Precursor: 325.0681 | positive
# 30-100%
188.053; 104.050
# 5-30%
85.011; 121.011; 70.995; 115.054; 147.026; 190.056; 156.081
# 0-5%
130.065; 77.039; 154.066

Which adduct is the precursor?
[M+H]+
Molecular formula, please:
C14H16N2O3S2
What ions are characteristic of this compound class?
77.039 = phenyl
Sum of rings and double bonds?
8
Please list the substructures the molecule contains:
amide, sulfone, benzene ring, thiazole
Name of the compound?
N-methyl-2-[(4-methyl-2-phenyl-1,3-thiazol-5-yl)methanesulfonyl]acetamide
Which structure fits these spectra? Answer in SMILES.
CNC(=O)CS(=O)(=O)Cc1sc(-c2ccccc2)nc1C
MS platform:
Bruker timsTOF Pro 2
Which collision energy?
60 eV
Collision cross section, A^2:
173.8
